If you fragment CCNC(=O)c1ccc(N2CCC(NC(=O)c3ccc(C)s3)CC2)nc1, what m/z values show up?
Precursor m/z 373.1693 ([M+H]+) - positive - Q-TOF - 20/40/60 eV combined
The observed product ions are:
>30%: 125.006 [C6H5OS+], 328.112 [C17H18N3O2S+], 373.170 [C19H25N4O2S+], 178.098 [C9H12N3O+]
5-30%: 232.145 [C13H18N3O+], 204.114 [C11H14N3O+]
<5%: 97.011 [C5H5S+], 133.040 [C7H5N2O+], 135.056 [C7H7N2O+], 149.071 [C8H9N2O+]
